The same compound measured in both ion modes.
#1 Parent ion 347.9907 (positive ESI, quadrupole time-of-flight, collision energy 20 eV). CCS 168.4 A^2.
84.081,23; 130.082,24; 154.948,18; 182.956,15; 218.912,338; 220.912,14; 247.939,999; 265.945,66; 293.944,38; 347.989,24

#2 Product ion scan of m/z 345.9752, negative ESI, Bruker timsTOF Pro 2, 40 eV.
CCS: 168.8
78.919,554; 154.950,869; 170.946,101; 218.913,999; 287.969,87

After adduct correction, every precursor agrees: 346.9834 from 347.9907 as [M+H]+, 346.9825 from 345.9752 as [M-H]-.
1. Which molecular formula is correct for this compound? C12H14BrNO4S
2. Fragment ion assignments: from the [M+H]+ precursor, 293.944 C8H9BrNO4S+; 247.939 C7H7BrNO2S+; 218.912 C6H4BrO2S+
3. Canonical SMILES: c1cc(S(=O)(=O)N(CC(=O)O)CC2CC2)ccc1Br
4. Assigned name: 2-[N-(cyclopropylmethyl)-4-bromobenzenesulfonamido]acetic acid
